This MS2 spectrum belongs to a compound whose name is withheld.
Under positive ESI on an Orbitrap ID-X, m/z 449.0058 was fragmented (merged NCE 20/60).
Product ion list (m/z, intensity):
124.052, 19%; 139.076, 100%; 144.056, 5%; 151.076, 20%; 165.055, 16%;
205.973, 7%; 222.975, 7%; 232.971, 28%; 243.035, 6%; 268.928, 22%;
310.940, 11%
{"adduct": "[M+H]+", "precursor_ion": "C20H18BrO5S+", "formula": "C20H17BrO5S", "smiles": "COc1ccc(C(=O)CS(=O)(=O)c2ccc(Br)c3ccccc23)cc1OC"}
